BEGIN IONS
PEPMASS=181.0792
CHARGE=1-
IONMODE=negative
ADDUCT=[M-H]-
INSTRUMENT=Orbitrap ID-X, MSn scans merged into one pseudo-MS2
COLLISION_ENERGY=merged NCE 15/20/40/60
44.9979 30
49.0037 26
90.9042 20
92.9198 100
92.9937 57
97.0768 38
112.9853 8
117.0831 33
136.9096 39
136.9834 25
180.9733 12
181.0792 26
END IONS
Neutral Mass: 182.0867
Formula: C6H12F2N2O2
Smiles: NCCCC(N)(C(=O)O)C(F)F
Name: Eflornithine
